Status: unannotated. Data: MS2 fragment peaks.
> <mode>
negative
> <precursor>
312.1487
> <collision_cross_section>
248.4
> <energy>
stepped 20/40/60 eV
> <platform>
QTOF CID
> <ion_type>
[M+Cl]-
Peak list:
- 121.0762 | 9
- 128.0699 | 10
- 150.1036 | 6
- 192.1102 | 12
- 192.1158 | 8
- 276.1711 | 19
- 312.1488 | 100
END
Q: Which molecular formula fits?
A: C15H23N3O2
Q: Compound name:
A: 2-(1-hydroxycyclopentyl)-N-({5H,6H,7H,8H-imidazo[1,2-a]pyridin-6-yl}methyl)acetamide
Q: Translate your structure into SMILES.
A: O=C(CC1(O)CCCC1)NCC1CCc2nccn2C1
